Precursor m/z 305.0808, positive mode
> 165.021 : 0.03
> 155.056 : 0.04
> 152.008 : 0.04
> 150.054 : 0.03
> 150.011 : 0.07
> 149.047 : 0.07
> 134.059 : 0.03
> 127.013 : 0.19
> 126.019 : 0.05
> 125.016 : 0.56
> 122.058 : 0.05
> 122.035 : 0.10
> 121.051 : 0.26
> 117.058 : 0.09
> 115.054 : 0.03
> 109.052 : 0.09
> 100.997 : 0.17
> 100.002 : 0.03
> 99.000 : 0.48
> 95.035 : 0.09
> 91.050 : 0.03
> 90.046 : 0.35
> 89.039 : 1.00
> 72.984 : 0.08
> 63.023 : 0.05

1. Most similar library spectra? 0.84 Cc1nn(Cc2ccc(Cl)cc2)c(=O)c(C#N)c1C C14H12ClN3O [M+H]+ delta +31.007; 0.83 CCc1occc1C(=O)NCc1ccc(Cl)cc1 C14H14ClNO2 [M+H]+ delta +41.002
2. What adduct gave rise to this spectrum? [M+H]+
3. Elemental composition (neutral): C14H13ClN4O2
4. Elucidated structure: COCc1cc(Oc2cc(Cl)ccc2C)n2ncnc2n1
5. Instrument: Bruker timsTOF Pro 2
6. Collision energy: 60 eV
7. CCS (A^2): 168.7
